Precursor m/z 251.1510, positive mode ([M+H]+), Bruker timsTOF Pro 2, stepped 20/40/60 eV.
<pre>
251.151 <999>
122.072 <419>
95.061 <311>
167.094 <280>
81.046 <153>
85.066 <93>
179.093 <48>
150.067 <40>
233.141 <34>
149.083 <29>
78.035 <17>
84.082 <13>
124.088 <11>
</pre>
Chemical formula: C12H18N4O2
Precursor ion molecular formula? C12H19N4O2+
Main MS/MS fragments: 167.094 C7H11N4O+; 122.072 C6H8N3+; 95.061 C5H7N2+
Elucidated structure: CNc1nc(C)cc(C(=O)NCC2CCCO2)n1
